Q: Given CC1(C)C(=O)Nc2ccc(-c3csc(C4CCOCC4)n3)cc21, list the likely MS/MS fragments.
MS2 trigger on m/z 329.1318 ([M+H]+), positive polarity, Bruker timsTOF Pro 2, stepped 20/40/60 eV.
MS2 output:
mz = [190.0687, 218.0639, 256.0671, 267.0959, 269.0748, 271.0904, 283.0934, 284.0981, 285.1055, 295.0906, 296.0979, 299.1218, 311.1219, 313.1011, 314.1088, 329.1326]
rel_int = [32, 64, 32, 57, 44, 60, 57, 58, 45, 108, 133, 47, 83, 34, 67, 999]
assignment = ["C11H12NS+", "C12H12NOS+", "C14H12N2OS+", "C16H15N2S+", "C15H13N2OS+", "C15H15N2OS+", "", "C16H16N2OS+", "C16H17N2OS+", "C17H15N2OS+", "C17H16N2OS+", "C17H19N2OS+", "C18H19N2OS+", "C17H17N2O2S+", "C17H18N2O2S+", "C18H21N2O2S+"]
